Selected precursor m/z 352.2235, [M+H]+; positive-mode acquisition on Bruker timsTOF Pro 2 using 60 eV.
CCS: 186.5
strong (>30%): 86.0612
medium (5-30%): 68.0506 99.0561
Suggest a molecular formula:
C18H29N3O4
Annotate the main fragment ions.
99.0561 C4H7N2O+; 86.0612 C4H8NO+; 68.0506 C4H6N+
Identify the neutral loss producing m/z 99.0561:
C14H23NO3
Output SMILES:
CCc1nnc(C2CC(O)CN2C(=O)C(C)OC2CCCCCC2)o1
So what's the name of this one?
2-(cycloheptyloxy)-1-[(2R,4R)-2-(5-ethyl-1,3,4-oxadiazol-2-yl)-4-hydroxypyrrolidin-1-yl]propan-1-one
